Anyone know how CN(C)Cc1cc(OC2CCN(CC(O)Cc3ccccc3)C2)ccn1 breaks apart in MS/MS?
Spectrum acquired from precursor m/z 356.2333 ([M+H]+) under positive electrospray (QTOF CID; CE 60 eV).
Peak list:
strong (>30%): 70.0653 [C4H8N+] 91.0544 [C7H7+]
medium (5-30%): 82.0654 [C5H8N+] 84.0810 [C5H10N+] 100.0759 [C5H10NO+] 115.0544 [C9H7+] 117.0702 [C9H9+]
weak (<5%): 94.0650 [C6H8N+]
